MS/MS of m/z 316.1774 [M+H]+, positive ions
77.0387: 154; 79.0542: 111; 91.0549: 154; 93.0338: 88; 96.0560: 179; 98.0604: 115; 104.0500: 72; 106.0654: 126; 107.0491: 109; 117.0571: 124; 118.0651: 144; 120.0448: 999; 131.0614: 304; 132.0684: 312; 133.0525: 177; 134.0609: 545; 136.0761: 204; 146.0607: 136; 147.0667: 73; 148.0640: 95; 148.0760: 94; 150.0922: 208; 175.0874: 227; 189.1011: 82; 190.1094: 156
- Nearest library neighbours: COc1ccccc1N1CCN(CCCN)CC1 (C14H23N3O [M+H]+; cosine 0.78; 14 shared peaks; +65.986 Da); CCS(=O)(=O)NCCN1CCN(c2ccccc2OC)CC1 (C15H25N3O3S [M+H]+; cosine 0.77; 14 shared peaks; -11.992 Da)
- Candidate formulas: C8H23ClFN9O (+1.0 ppm), C16H21N5O2 (+1.9 ppm), C12H26FNO7 (+2.5 ppm), C15H25NO6 (+6.1 ppm), C14H20F3N5 (+9.7 ppm); 24 CHNOPSFCl formulas within 10 ppm
- Molecular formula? C16H21N5O2
- Major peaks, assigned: 175.0874 C10H11N2O+, 150.0922 C9H12NO+, 134.0609 C8H8NO+, 132.0684 C8H8N2+, 120.0448 C7H6NO+
- Degrees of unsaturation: 9
- Structure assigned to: 1-[4-(2-methoxyphenyl)piperazin-1-yl]-2-(1H-1,2,4-triazol-1-yl)propan-1-one
- Any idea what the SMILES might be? COc1ccccc1N1CCN(C(=O)C(C)n2cncn2)CC1
- Instrument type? Bruker timsTOF Pro 2
- Energy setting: 60 eV
- Collision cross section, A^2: 170.6
